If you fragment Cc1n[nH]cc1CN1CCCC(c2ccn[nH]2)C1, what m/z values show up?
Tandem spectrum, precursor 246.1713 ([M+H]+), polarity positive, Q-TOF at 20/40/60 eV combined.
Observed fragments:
strong (>30%): 152.1188 95.0610
medium (5-30%): 246.1719 123.0924 83.0611 81.0455
weak (<5%): 150.1030 135.0923 70.0660 68.0504
Collision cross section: 157.2
